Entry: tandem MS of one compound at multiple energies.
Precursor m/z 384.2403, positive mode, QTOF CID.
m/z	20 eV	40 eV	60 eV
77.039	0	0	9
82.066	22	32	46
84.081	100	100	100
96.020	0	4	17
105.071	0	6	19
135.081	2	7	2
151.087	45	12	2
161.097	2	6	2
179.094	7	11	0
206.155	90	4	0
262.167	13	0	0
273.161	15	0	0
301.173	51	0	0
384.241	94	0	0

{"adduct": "[M+H]+", "fragments": "262.167 C13H20N5O+, 206.155 C13H20NO+, 179.094 C8H11N4O+, 105.071 C8H9+, 96.020 C3H2N3O+, 84.081 C5H10N+, 82.066 C5H8N+", "formula": "C21H29N5O2", "smiles": "Cc1ccc(C)c(OC2CCN(C(=O)c3cn(C4CCNCC4)nn3)CC2)c1"}
